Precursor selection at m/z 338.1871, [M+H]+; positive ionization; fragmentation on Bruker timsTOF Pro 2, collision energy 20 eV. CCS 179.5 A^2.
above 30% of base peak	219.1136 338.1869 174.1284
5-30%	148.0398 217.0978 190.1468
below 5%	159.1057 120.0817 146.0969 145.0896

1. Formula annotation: C20H23N3O2
2. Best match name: 3-(3-ethyl-1-methyl-2,3,4,5-tetrahydro-1H-1,4-benzodiazepine-4-carbonyl)benzamide
3. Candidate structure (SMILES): CCC1CN(C)c2ccccc2CN1C(=O)c1cccc(C(N)=O)c1
